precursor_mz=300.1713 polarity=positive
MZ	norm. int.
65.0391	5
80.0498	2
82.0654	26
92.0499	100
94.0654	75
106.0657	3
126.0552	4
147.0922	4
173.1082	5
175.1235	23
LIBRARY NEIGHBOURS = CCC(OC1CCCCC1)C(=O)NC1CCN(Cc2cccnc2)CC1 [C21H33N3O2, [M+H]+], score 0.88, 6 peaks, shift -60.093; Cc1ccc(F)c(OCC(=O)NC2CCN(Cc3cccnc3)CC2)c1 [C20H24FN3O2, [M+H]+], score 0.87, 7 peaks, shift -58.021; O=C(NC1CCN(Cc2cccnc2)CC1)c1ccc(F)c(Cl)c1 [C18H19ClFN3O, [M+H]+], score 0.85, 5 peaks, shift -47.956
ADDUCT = [M+H]+
CANDIDATE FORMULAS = C9H23ClFN7O (+1.2 ppm), C17H21N3O2 (+2.2 ppm), C11H23F2N3O4 (-5.5 ppm), C13H27ClFNO3 (-7.8 ppm); 22 CHNOPSFCl formulas within 10 ppm
FORMULA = C17H21N3O2
SMILES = n1(C2CCN(Cc3cccnc3)CC2)cccc1C(=O)OC
INSTRUMENT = Bruker timsTOF Pro 2
COLLISION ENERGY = 40 eV
CCS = 168.4
